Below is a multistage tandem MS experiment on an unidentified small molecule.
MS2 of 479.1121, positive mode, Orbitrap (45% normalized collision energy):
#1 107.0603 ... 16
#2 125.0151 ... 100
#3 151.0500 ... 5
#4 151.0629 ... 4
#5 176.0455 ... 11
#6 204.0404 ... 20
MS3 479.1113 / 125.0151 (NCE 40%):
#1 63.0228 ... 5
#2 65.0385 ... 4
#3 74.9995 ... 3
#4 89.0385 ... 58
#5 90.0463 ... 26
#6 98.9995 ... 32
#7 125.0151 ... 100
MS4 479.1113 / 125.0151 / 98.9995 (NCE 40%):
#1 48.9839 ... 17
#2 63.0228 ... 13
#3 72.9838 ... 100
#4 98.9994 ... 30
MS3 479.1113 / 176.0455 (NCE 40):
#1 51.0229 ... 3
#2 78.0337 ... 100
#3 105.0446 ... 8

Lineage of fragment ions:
C24H20ClN4O5+, minus C17H14N4O5 gives C7H6Cl+, minus C2H2 gives C5H4Cl+
C24H20ClN4O5+, minus C16H14ClNO3 gives C8H6N3O2+
1. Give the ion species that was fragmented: [M+H]+
2. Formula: C24H19ClN4O5
3. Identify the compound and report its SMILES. O=C(Cn1c(=O)n(Cc2ccc(Cl)cc2)c(=O)c2ncccc21)Nc1ccc2c(c1)OCCO2
